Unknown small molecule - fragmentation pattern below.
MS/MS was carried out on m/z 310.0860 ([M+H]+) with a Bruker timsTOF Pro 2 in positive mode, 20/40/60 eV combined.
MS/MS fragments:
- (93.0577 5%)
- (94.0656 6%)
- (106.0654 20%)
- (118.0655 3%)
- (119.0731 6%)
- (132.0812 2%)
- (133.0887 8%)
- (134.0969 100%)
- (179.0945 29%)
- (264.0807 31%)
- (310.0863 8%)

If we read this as [M+H]+, the neutral should be 310.0860 - 1.0073 = 309.0787 Da.
Accurate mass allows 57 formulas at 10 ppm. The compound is C13H15N3O4S (+1.3 ppm, 8 rings plus double bonds).
Fragment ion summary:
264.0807 C12H14N3O2S+, loss of formic acid (or H2O + CO) (CH2O2)
179.0945 C10H13NO2+, loss of C3H3N2O2S
134.0969 C9H12N+, loss of C4H4N2O4S
133.0887 C9H11N+, loss of C4H5N2O4S
119.0731 C8H9N+, loss of C5H7N2O4S
94.0656 C6H8N+, loss of C7H8N2O4S
93.0577 C6H7N+, loss of C7H9N2O4S
Each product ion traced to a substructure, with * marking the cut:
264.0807 *C(C)(C)c1ccc(NS(=O)(=O)c2cnc[nH]2)cc1
179.0945 *Nc1ccc(C(C)(C)C(=O)O)cc1
134.0969 *Nc1ccc(C(*)(C)C)cc1
133.0887 *Nc1ccc(C(*)(C)C)cc1
The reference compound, CC(C)(C(=O)O)c1ccc(NS(=O)(=O)c2cnc[nH]2)cc1, has the formula C13H15N3O4S.
